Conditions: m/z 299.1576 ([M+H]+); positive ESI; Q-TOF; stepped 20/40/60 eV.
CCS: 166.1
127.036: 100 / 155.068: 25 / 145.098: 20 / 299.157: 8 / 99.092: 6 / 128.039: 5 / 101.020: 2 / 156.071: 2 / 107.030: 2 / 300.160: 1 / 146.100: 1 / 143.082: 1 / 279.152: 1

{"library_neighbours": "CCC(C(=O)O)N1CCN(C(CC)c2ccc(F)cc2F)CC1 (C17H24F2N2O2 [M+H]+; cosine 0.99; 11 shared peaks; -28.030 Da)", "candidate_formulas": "C16H24FO2P (+1.8 ppm), C15H20F2N2O2 (+3.5 ppm), C12H27ClN2O2S (+7.2 ppm); 26 CHNOPSFCl formulas within 10 ppm", "formula": "C15H20F2N2O2", "fragments": "155.068 C9H9F2+; 145.098 C6H13N2O2+; 127.036 C7H5F2+; 99.092 C5H11N2+", "smiles": "CCC(c1ccc(F)cc1F)N1CCN(CC(=O)O)CC1", "name": "2-{4-[1-(2,4-difluorophenyl)propyl]piperazin-1-yl}acetic acid"}
